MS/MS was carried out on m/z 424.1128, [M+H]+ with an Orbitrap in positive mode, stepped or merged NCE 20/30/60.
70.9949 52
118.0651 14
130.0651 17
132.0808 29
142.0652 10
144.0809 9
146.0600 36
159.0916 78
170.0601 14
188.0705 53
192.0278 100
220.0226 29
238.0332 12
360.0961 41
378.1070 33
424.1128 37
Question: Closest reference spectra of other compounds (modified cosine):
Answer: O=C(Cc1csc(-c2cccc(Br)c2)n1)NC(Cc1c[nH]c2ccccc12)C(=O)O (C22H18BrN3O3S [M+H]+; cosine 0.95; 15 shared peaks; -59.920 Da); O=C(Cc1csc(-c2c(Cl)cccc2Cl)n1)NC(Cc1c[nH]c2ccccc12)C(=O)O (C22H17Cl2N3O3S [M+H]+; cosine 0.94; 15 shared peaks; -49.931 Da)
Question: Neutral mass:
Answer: 423.1053
Question: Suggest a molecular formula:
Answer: C22H18FN3O3S
Question: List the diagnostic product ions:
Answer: 159.0916 = tryptophan immonium, 130.0651 = indolylmethyl (quinolinium)
Question: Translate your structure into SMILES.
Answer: O=C(Cc1csc(-c2ccc(F)cc2)n1)NC(Cc1c[nH]c2ccccc12)C(=O)O
